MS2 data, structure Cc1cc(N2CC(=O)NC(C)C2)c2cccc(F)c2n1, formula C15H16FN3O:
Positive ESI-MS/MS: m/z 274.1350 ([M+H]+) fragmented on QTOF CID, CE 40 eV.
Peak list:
  189.083   100 C11H10FN2+
  274.136   50 C15H17FN3O+
  169.077   24
  162.072   23 C10H9FN+
  188.075   22 C11H9FN2+
  232.089   16 C12H11FN3O+
  161.064   14 C10H8FN+
  177.083   10 C10H10FN2+
